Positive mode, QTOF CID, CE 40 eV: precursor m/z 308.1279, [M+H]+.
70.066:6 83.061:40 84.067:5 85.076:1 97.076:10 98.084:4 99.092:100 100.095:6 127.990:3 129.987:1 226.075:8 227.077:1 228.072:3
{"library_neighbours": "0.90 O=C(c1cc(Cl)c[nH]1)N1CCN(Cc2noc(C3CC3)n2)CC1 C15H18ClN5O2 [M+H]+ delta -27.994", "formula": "C14H18ClN5O", "precursor_ion": "C14H19ClN5O+", "rdbe": "8", "smiles": "CN1CCN(C(=O)c2cc(Cl)c[nH]2)CC1c1nccn1C"}
